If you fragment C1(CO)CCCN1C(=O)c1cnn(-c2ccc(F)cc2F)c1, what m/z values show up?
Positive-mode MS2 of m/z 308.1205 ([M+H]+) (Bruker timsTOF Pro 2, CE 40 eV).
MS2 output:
strong (>30%): 207.037
medium (5-30%): 140.031 152.031 179.042
weak (<5%): 84.081 180.026
CCS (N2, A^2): 169.0
